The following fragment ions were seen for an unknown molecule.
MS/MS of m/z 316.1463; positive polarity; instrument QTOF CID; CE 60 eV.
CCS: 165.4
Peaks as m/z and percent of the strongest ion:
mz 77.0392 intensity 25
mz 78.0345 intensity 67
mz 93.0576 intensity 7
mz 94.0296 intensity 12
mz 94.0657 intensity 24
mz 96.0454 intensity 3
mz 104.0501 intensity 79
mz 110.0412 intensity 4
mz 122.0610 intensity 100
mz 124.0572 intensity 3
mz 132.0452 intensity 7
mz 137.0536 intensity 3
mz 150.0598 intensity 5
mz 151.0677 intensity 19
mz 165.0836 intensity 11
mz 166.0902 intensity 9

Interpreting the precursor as [M+H]+ gives M = 316.1463 - 1.0073, i.e. 315.1390 Da.
Mass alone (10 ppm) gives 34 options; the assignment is C17H18FN3O2, error +2.3 ppm, RDBE 10.
Annotated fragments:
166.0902 C9H11FN2+, loss of C8H8NO2
165.0836 C9H10FN2+, loss of C8H9NO2
151.0677 C8H8FN2+, loss of C9H11NO2
94.0657 C6H8N+, loss of C11H11FN2O2
93.0576 C6H7N+, loss of C11H12FN2O2
Pieces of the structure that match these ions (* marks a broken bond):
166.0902 *N1CCN(C)c2ccc(F)cc21
165.0836 *N1CCN(C)c2ccc(F)cc21
151.0677 *N1CCN(*)c2cc(F)ccc21
Final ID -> CCOc1cccnc1C(=O)N1CCN(C)c2ccc(F)cc21 | C17H18FN3O2
